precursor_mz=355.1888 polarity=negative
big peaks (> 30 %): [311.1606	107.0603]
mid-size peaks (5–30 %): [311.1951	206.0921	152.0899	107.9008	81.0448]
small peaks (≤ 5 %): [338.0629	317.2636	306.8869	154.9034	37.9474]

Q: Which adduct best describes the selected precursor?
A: [M-H]-
Q: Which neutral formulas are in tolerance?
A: C18H24N6O2 (0.0 ppm), C15H33FN2O2S2 (-1.9 ppm), C16H34FO3PS (+2.9 ppm), C16H29N4O3P (-4.6 ppm), C14H32N2O6S (-5.7 ppm); 46 CHNOPSFCl formulas within 10 ppm
Q: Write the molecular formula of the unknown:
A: C18H24N6O2
Q: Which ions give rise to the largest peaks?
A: 311.1606 C16H19N6O-; 206.0921 C10H12N3O2-; 107.0603 C6H7N2-; 81.0448 C4H5N2-
Q: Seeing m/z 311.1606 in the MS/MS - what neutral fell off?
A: C2H4O
Q: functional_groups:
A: amide; pyrazole
Q: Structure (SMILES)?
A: CC1Cc2c(C(=O)NCc3nnc(C4CC4)n3C3CC3)n[nH]c2C(C)O1
Q: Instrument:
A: Bruker timsTOF Pro 2
Q: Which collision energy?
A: 40 eV
Q: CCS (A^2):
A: 202.4
